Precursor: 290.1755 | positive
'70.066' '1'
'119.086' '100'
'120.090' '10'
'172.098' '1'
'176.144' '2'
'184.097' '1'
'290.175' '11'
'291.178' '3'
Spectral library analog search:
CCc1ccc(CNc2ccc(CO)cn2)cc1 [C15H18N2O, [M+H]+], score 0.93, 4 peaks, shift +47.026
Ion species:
[M+H]+
Proposed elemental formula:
C17H23NO3
Annotate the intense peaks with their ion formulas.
119.086 C9H11+
Substructures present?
amide, benzene ring
Connectivity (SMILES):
Cc1ccc(CN(C(=O)C2COCCO2)C2CC2)cc1C
Instrument:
Bruker timsTOF Pro 2
Energy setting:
20 eV
Collision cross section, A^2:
168.6
